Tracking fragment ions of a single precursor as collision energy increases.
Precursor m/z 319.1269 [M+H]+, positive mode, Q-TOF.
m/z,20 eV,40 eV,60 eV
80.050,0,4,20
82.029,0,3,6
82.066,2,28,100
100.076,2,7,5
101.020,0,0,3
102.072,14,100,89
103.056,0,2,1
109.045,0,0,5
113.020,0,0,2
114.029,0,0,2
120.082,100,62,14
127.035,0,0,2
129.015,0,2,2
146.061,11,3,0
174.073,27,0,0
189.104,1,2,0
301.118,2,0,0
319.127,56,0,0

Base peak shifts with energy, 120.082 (C5H11FNO+) first, then 82.066 (C5H8N+) at the top of the ramp.
1. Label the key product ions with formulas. 174.073 C8H10F2NO+; 146.061 C6H9FNO2+; 120.082 C5H11FNO+; 102.072 C5H9FN+; 82.066 C5H8N+; 80.050 C5H6N+
2. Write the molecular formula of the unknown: C14H17F3N2O3
3. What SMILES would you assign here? O=C(NCCOc1ccc(F)cc1F)N1CC(F)CC1CO
